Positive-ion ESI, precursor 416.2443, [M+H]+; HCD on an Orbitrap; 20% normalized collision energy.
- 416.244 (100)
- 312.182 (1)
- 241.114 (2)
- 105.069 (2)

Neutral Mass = 415.2372
Formula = C25H29N5O
Smiles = COCC1CCN(c2nnc(-c3cn(C)c4ccccc34)n2CCc2ccccc2)C1
